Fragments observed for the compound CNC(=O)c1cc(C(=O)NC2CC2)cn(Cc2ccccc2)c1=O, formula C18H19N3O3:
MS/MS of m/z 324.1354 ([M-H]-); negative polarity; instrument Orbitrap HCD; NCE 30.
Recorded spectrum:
**ABUNDANT (>30%)** 241.0973 [C14H13N2O2-] 184.0761 [C12H10NO-]
**LESS ABUNDANT (5-30%)** 324.1332 [C18H18N3O3-] 267.1130 [C16H15N2O2-] 239.0815 [C14H11N2O2-] 233.0801 [C11H11N3O3-] 232.0719 [C11H10N3O3-] 228.0652 204.0405 [C9H6N3O3-] 198.0917 [C13H12NO-] 41.9981 [CNO-]
